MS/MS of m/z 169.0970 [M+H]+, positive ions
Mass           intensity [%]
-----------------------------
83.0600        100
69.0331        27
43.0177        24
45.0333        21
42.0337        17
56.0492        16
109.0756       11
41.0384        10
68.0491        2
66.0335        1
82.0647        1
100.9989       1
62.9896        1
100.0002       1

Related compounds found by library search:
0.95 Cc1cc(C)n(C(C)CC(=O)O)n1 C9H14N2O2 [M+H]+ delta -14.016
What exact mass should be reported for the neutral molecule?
168.0899
Formula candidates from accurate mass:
C8H12N2O2 (-0.9 ppm)
What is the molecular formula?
C8H12N2O2
Which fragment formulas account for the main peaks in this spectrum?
109.0756 C6H9N2+; 83.0600 C4H7N2+; 69.0331 C4H5O+; 45.0333 C2H5O+; 43.0177 C2H3O+; 41.0384 C3H5+
What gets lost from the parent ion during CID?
C2H4O2 (acetic acid) to 109.0756
Key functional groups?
carboxylic acid; pyrazole
Give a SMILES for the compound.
Cc1ccn(C(C)CC(=O)O)n1
Which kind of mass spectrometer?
Orbitrap ID-X
CE:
60% (normalized)
